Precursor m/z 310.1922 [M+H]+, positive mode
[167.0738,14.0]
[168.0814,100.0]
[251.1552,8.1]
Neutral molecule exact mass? 309.1841. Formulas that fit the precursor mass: C16H24FN3O2 (-1.1 ppm), C19H23N3O (+2.6 ppm), C17H28NO2P (-2.7 ppm), C9H21F2N9O (+3.9 ppm), C12H20FN9 (+7.6 ppm); 15 CHNOPSFCl formulas within 10 ppm. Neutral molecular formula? C19H23N3O. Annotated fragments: 251.1552 C17H19N2+, 168.0814 C12H10N+, 167.0738 C12H9N+. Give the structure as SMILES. c1ccnc(-c2cccc(CN3CCCCC3C(=O)NC)c2)c1. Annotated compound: N-methyl-1-{[3-(pyridin-2-yl)phenyl]methyl}piperidine-2-carboxamide. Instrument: Bruker timsTOF Pro 2. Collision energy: 40 eV. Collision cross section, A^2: 170.0.
